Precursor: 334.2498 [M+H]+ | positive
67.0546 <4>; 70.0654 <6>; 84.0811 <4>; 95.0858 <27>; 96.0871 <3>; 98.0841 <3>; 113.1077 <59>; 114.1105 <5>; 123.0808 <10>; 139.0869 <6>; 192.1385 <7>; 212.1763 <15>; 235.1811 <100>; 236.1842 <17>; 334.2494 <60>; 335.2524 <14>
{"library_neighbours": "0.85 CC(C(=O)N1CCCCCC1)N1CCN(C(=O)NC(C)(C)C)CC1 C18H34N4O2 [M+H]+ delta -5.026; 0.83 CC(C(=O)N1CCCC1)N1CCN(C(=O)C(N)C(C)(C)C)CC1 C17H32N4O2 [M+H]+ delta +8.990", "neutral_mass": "333.2416", "formula": "C19H31N3O2", "smiles": "CC(C(=O)N1CCCC1)N1CCN(C(=O)CC2=CCCCC2)CC1", "name": "2-{4-[2-(cyclohex-1-en-1-yl)acetyl]piperazin-1-yl}-1-(pyrrolidin-1-yl)propan-1-one", "instrument": "Bruker timsTOF Pro 2", "collision_energy": "stepped 20/40/60 eV", "ccs": "188.5"}
